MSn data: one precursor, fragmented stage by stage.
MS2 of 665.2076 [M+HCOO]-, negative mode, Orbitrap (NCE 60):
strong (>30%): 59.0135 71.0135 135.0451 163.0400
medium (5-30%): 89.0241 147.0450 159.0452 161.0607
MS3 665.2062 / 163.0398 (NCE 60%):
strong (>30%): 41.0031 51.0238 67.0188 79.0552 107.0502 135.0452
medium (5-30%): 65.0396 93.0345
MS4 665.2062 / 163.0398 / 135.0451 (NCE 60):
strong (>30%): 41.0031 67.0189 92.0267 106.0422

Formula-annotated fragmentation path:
C31H37O16-, minus C22H30O13 gives C9H7O3-, minus CO gives C8H7O2-
1. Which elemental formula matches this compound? C30H36O14
2. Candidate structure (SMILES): CC1=CC(=O)C2(OC3OC(C)C(O)C(OC(=O)C=Cc4ccccc4)C3O)C=COC(OC3OC(CO)C(O)C(O)C3O)C12
